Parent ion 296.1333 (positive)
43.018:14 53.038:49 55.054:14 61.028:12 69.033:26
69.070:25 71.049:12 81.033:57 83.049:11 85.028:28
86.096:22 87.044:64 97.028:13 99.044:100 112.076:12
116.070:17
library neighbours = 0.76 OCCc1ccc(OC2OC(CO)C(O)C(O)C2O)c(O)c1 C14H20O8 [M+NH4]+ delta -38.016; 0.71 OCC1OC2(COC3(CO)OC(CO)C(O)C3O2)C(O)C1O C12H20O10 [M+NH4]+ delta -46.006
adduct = [M+NH4]+
candidate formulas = C11H18O8 (-2.5 ppm), C14H21Cl2F (-3.5 ppm), C7H15ClN8O2 (-4.2 ppm), C5H14ClF3N8 (+4.6 ppm); 13 CHNOPSFCl formulas within 5 ppm
formula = C11H18O8
rdbe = 3
class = Lipids and lipid-like molecules / Saccharolipids
name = Securiterpenoside
smiles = C=C(CCOC1OC(CO)C(O)C(O)C1O)C(=O)O
instrument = Orbitrap ID-X
collision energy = NCE 60
